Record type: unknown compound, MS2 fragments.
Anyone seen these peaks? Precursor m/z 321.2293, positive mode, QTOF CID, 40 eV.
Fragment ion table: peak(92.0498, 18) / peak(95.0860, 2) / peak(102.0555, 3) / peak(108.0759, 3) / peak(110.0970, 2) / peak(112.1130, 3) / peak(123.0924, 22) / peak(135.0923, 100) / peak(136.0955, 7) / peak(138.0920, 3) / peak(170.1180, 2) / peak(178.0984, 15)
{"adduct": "[M+H]+", "neutral_mass": "320.2212", "fragments": "178.0984 C9H12N3O+; 135.0923 C8H11N2+; 123.0924 C7H11N2+; 92.0498 C6H6N+", "formula": "C17H28N4O2", "smiles": "COCC1CCCN(C(=O)NCc2cccnc2N(C)C)CC1"}
